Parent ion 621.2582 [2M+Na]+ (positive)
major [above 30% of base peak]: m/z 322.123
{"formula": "C15H19F2NO3", "instrument": "Bruker timsTOF Pro 2", "collision_energy": "20 eV", "ccs": "232.4"}
